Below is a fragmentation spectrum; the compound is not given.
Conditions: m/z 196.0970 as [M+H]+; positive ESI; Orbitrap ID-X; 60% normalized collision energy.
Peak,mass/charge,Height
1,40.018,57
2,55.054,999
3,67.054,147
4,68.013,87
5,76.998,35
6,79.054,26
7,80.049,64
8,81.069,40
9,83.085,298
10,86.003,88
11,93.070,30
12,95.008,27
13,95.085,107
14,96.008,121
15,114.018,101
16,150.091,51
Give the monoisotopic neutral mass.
195.0895
Give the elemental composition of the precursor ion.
C10H14NO3+
Which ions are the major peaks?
114.018 C4H4NO3+; 96.008 C4H2NO2+; 83.085 C6H11+; 67.054 C5H7+; 55.054 C4H7+
Give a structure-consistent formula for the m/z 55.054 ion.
C4H7+
The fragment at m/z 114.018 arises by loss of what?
C6H10
What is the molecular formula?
C10H13NO3
What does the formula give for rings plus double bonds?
5
Groups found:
carboxylic acid
Q: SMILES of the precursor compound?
C(=O)(O)c1coc(C2CCCCC2)n1
